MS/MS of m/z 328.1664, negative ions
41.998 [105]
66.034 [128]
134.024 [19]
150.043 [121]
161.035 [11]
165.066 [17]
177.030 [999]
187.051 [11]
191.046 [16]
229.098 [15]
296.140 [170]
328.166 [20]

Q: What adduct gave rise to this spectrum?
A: [M-H]-
Q: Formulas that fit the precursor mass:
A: C18H23N3O3 (-0.8 ppm), C10H25ClFN7O2 (-1.7 ppm), C12H24N7O2P (+2.3 ppm); 17 CHNOPSFCl formulas within 5 ppm
Q: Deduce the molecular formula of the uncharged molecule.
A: C18H23N3O3
Q: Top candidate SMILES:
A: COc1ccc(C(N)=O)cc1NC(=O)C(CC(C)C)n1cccc1
Q: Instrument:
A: Orbitrap ID-X
Q: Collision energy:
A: NCE 45%
